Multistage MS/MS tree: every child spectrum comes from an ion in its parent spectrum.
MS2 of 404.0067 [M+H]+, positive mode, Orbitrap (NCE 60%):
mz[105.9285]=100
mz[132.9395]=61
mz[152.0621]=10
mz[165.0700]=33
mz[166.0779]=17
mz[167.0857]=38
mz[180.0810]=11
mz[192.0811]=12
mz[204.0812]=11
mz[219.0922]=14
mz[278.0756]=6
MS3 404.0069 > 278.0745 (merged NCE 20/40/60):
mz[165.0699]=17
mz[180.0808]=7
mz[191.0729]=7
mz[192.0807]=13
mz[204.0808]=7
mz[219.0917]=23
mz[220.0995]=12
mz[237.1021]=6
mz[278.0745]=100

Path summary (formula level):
C17H15BrN3O2S+ -(CH3BrO2)-> C16H12N3S+
Neutral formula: C17H14BrN3O2S. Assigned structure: O=C(O)CSc1nnc(Br)n1-c1ccc(C2CC2)c2ccccc12. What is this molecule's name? Lesinurad.
